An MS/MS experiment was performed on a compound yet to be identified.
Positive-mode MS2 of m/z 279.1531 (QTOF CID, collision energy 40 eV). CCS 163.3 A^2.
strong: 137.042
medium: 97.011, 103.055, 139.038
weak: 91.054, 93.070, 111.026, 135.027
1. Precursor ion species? [M+H]+
2. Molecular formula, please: C15H22N2OS
3. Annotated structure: C1CCc2sccc2C1NC(=O)NC1(CC)CCC1
